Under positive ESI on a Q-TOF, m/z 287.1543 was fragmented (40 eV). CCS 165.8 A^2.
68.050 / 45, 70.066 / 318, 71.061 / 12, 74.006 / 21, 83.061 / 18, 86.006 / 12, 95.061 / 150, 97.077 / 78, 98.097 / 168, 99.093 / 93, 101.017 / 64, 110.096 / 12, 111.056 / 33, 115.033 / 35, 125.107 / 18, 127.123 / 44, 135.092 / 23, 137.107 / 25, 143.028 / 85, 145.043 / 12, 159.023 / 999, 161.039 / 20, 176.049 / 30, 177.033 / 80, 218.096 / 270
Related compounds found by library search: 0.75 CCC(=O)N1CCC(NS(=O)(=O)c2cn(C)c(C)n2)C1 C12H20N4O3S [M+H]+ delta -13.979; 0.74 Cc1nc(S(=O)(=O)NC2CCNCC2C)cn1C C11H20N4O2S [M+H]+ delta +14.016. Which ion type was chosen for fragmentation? [M+H]+. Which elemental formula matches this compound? C12H22N4O2S. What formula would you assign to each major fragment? 218.096 C8H16N3O2S+, 159.023 C5H7N2O2S+, 70.066 C4H8N+. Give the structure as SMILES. CCCN(C1CCNC1)S(=O)(=O)c1cn(C)c(C)n1.
